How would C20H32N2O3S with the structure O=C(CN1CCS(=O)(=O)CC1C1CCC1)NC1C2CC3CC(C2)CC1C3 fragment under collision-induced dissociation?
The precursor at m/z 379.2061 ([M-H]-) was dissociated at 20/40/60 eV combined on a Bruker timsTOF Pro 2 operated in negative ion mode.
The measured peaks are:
78.9863 [12%]
159.0469 [4%]
207.1501 [75%]
219.1515 [7%]
233.1654 [22%]
273.1976 [6%]
287.2139 [17%]
299.1438 [31%]
315.2444 [3%]
379.2073 [100%]
